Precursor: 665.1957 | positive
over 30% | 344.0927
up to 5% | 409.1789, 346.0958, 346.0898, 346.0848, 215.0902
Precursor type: [2M+Na]+
What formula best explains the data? C16H19NO4S
MS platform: Bruker timsTOF Pro 2
Energy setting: stepped 20/40/60 eV
Collision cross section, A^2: 254.0
